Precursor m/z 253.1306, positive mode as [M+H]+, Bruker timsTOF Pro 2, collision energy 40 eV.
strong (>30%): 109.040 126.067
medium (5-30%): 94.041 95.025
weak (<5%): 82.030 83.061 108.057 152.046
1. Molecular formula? C11H16N4O3
2. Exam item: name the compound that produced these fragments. 1-(2-methoxypyrimidin-4-yl)-3-[(oxolan-2-yl)methyl]urea
3. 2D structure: COc1nccc(NC(=O)NCC2CCCO2)n1
